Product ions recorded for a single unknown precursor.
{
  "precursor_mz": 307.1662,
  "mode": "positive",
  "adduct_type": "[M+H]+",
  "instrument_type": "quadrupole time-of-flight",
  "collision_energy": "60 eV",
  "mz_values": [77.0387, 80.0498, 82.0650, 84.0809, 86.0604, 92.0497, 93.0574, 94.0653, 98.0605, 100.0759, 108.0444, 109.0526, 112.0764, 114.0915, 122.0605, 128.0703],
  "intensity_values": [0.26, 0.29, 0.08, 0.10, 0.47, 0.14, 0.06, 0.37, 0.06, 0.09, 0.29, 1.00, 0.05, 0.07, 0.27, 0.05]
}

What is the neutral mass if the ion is [M+H]+? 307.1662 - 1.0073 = 306.1589 Da.
There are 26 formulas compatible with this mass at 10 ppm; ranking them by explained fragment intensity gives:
C9H22N8O2S +0.9 ppm, 100%
C16H22N2O4 +3.2 ppm, 100%
C14H19FN6O -4.9 ppm, 100%
C10H23N6O3P +6.5 ppm, 100%
C9H19FN8O3 +8.2 ppm, 100%
Rather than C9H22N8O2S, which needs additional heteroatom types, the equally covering C16H22N2O4 is selected (+3.2 ppm, RDBE 7).
Taking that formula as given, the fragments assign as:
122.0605 C7H8NO+, loss of C9H15NO3
109.0526 C6H7NO+, loss of C10H16NO3
108.0444 C6H6NO+, loss of C10H17NO3
94.0653 C6H8N+, loss of C10H15NO4
92.0497 C6H6N+, loss of C10H17NO4
86.0604 C4H8NO+, loss of C12H15NO3
84.0809 C5H10N+, loss of C11H13NO4
80.0498 C5H6N+, loss of C11H17NO4
77.0387 C6H5+, loss of C10H18N2O4; phenyl
The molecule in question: N-{4-[2-(2-ethylmorpholin-4-yl)-2-oxoethoxy]phenyl}acetamide (C16H22N2O4), SMILES CCC1CN(C(=O)COc2ccc(NC(C)=O)cc2)CCO1.
Note: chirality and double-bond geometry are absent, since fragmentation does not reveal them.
